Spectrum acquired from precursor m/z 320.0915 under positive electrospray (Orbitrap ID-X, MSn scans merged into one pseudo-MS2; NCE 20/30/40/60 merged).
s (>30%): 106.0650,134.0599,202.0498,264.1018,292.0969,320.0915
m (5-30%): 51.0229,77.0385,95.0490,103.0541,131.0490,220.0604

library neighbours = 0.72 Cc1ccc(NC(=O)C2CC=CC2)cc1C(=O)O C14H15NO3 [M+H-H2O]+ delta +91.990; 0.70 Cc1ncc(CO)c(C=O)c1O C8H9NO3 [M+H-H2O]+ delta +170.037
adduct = [M+H]+
formula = C19H13NO4
precursor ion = C19H14NO4+
neutral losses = CO (carbon monoxide) to 292.0969
smiles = Cn1c(=O)c2c(O)c(-c3ccccc3)c(=O)oc2c2ccccc21
